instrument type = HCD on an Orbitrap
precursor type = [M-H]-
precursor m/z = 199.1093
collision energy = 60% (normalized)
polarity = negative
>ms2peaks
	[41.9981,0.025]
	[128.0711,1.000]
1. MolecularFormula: C9H16N2O3
2. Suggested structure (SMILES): CCNC(=O)NC1(C(=O)O)CCCC1
3. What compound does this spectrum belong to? 1-[(ethylcarbamoyl)amino]cyclopentane-1-carboxylic acid
